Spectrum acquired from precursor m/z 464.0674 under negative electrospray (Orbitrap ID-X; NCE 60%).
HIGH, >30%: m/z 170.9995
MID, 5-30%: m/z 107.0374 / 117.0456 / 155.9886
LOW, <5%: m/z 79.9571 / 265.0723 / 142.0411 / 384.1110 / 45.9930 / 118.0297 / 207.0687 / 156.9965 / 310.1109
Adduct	[M-H]-
Formula	C21H15N5O6S
Precursor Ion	C21H14N5O6S-
Smiles	O=c1c(N=Nc2ccc(S(=O)(=O)O)cc2)c(-c2ccc([N+](=O)[O-])cc2)[nH]n1-c1ccccc1
Name	PHPS1
